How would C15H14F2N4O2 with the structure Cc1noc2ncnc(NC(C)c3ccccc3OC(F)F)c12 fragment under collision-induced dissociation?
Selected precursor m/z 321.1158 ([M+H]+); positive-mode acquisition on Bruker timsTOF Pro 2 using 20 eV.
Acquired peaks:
ABUNDANT | 151.062	171.062 [C9H9F2O+]	321.117 [C15H15F2N4O2+]
LESS ABUNDANT | 107.025	124.051	131.050	270.068 [C14H9FN3O2+]
LOW ABUNDANCE | 103.055	123.062	290.074 [C14H10F2N3O2+]
Collision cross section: 168.4
